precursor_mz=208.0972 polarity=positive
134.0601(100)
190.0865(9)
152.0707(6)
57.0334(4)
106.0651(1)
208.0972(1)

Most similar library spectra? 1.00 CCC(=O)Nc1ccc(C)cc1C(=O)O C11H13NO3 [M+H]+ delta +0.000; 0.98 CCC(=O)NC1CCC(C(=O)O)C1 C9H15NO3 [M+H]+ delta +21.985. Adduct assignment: [M+H]+. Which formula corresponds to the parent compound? C11H13NO3. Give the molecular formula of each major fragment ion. 190.0865 C11H12NO2+, 152.0707 C8H10NO2+, 134.0601 C8H8NO+, 57.0334 C3H5O+. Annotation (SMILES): CCC(=O)Nc1c(C)cccc1C(=O)O. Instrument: Orbitrap ID-X. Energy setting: NCE 20%.
